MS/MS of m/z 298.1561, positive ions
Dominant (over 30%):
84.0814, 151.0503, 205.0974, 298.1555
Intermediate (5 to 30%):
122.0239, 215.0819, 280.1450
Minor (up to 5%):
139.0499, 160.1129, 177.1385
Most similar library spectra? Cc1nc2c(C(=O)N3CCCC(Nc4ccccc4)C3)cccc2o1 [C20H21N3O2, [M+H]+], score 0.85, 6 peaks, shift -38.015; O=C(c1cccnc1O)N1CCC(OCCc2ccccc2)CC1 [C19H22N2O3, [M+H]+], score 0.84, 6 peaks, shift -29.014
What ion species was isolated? [M+H]+
Which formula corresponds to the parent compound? C17H19N3O2
Precursor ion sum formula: C17H20N3O2+
Functional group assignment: amide, aniline nitrogen, benzene ring, pyridine, piperidine
Elucidated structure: C(=O)(c1cccnc1O)N1CCCC(Nc2ccccc2)C1
Instrument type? Bruker timsTOF Pro 2
Energy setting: 20 eV
